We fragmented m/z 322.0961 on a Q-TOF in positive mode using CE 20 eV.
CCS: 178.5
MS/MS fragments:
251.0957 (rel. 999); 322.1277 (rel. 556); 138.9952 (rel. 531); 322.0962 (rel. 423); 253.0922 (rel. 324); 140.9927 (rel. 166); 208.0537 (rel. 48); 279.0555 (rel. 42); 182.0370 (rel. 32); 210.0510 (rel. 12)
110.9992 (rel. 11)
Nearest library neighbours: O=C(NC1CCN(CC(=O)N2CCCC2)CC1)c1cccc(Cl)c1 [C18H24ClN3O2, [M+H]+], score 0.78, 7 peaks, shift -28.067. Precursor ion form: [M+H-NH3]+. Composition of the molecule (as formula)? C15H19ClN4O3. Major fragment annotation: 279.0555 C13H12ClN2O3+, 251.0957 C13H16ClN2O+, 208.0537 C11H11ClNO+, 182.0370 C9H9ClNO+, 138.9952 C7H4ClO+. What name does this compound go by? {2-[4-(3-chlorobenzoyl)piperazin-1-yl]propanoyl}urea. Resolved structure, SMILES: CC(C(=O)NC(N)=O)N1CCN(C(=O)c2cccc(Cl)c2)CC1.
